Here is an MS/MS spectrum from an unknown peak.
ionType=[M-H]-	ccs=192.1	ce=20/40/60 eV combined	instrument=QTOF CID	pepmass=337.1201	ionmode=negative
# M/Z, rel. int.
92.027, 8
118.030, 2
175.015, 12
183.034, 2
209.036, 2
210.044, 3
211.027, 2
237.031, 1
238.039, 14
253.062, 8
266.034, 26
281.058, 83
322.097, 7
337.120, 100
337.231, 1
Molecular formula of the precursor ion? C19H17N2O4-. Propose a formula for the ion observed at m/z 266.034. C14H6N2O4-. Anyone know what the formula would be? C19H18N2O4. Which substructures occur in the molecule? amide, benzene ring. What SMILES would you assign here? Cn1c(=O)oc2cc(NC(=O)c3ccc(OCC4CC4)cc3)ccc21.
